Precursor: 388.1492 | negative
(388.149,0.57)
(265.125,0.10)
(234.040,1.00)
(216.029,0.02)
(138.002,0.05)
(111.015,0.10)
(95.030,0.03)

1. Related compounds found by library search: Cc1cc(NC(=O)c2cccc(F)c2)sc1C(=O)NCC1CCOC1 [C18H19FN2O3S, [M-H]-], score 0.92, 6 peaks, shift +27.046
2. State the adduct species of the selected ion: [M-H]-
3. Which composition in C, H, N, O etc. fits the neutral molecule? C20H24FN3O2S
4. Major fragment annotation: 234.040 C12H9FNOS-, 138.002 C6H4NOS-, 111.015 C5H5NS-
5. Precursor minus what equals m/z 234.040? C8H14N2O
6. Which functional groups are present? amide, secondary amine, benzene ring, piperidine, thiophene, aryl fluoride
7. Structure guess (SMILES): Cc1cc(NC(=O)c2cccc(F)c2)sc1C(=O)NCCC1CCCNC1
8. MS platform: Bruker timsTOF Pro 2
9. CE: 40 eV
10. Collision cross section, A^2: 204.7
